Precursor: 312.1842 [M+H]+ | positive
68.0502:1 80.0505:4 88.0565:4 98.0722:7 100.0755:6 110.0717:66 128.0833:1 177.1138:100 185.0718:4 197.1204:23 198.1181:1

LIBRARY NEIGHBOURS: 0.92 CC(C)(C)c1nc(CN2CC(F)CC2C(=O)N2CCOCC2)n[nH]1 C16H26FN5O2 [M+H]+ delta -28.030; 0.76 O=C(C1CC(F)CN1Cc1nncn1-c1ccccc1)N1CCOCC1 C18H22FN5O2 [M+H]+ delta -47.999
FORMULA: C14H22FN5O2
PRECURSOR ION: C14H23FN5O2+
FRAGMENTS: 197.1204 C9H14FN4+; 185.0718 C8H10FN2O2+; 177.1138 C9H13N4+; 110.0717 C5H8N3+; 100.0755 C5H10NO+; 98.0722 C4H8N3+; 88.0565 C4H7FN+
SMILES: CCc1nc(CN2CC(F)CC2C(=O)N2CCOCC2)n[nH]1
NAME: 4-[(2S,4R)-1-[(5-ethyl-1H-1,2,4-triazol-3-yl)methyl]-4-fluoropyrrolidine-2-carbonyl]morpholine
INSTRUMENT: Bruker timsTOF Pro 2
COLLISION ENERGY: 40 eV
CCS: 171.3
